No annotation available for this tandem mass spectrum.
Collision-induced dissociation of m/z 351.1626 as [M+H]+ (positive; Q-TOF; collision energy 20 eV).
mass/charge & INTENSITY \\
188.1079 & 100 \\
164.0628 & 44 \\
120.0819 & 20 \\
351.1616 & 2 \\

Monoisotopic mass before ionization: 350.1543. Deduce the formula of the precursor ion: C20H20FN4O+. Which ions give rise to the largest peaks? 188.1079 C12H14NO+; 164.0628 C8H7FN3+. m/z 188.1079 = C12H14NO+. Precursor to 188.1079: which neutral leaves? C8H6FN3. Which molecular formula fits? C20H19FN4O. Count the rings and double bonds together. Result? 13. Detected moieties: amide; benzene ring; pyrimidine; aryl fluoride. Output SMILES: CC(Nc1ncnc2c(F)cccc12)c1ccc(NC(=O)C2CC2)cc1.
